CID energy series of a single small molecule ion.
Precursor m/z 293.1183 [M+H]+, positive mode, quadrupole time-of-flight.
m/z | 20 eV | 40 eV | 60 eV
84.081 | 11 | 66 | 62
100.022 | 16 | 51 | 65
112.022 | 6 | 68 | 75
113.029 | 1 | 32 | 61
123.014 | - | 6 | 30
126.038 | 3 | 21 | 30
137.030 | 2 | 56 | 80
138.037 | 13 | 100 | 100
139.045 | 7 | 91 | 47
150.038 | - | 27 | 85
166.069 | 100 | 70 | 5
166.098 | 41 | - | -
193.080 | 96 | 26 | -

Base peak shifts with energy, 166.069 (C9H12NS+) first, then 138.037 (C7H8NS+) at the top of the ramp.
FORMULA	C12H16N6OS
NAME	1-[2-(4-methyl-1,3-thiazol-2-yl)piperidin-1-yl]-2-(1H-1,2,3,4-tetrazol-1-yl)ethan-1-one
SMILES	Cc1csc(C2CCCCN2C(=O)Cn2cnnn2)n1
